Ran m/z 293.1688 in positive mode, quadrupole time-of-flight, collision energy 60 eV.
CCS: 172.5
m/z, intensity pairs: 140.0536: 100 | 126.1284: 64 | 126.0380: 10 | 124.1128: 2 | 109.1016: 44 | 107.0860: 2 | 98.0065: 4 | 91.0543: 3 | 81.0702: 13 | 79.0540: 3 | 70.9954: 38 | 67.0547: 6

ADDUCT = [M+H]+
FORMULA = C16H24N2OS
SMILES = CC(C)c1nc(CC(=O)N2CC3CCCC(C3)C2)cs1
